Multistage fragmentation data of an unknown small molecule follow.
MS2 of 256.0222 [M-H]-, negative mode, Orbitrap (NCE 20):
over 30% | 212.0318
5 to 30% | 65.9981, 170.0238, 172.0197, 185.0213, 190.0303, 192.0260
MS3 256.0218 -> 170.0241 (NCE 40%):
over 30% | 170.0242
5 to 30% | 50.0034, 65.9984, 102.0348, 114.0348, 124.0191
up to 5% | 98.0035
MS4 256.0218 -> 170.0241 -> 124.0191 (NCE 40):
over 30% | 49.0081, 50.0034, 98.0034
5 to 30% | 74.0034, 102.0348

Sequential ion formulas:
C11H5F3NO3- -(CHF3O)-> C10H4NO2- -(CH2O2)-> C9H2N-
{"formula": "C11H6F3NO3", "smiles": "c1(-c2oncc2C(=O)O)ccccc1C(F)(F)F"}
